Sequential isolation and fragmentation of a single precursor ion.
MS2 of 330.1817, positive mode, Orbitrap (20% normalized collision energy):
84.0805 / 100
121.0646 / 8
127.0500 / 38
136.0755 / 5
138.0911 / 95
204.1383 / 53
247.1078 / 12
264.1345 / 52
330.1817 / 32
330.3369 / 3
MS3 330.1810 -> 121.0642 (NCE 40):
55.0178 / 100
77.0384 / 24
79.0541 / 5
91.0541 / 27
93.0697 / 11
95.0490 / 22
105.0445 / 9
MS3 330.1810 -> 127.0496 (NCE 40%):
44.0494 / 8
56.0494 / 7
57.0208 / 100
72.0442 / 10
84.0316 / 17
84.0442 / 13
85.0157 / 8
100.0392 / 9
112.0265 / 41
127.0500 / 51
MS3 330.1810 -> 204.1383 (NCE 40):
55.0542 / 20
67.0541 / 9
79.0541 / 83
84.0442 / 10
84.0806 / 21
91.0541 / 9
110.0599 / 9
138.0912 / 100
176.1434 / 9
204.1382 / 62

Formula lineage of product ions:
C18H24N3O3+ -(C10H15N3O2)-> C8H9O+
C18H24N3O3+ -(C13H17NO)-> C5H7N2O2+
C18H24N3O3+ -(C5H6N2O2)-> C13H18NO+
ADDUCT: [M+H]+
FORMULA: C18H23N3O3
SMILES: COc1cnc(OC2CCN(C(=O)C3CC4C=CC3C4)CC2)nc1
